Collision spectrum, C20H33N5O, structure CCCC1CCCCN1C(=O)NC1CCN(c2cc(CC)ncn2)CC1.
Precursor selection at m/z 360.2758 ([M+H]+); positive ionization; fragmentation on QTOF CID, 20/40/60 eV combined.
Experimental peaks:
peak|MZ|Int.
1|136.0877|9.9
2|154.1234|4.6
3|190.1346|13.2
4|218.1172|2.9
5|233.1405|100.0
6|360.2777|43.6
CCS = 198.7
